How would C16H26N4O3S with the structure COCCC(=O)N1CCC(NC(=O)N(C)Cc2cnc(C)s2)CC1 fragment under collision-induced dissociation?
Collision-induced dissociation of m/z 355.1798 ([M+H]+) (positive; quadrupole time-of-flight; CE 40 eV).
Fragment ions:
above 30% of base peak: 112.0219 [C5H6NS+]
5-30%: 84.0811 [C5H10N+], 127.0874 [C6H11N2O+], 181.0977 [C9H13N2O2+], 213.1251
below 5%: 70.9950, 100.0222 [C4H6NS+], 101.1079 [C5H13N2+], 143.0643 [C6H11N2S+], 153.0661 [C7H9N2O2+], 187.1448 [C9H19N2O2+], 212.1402 [C10H18N3O2+]
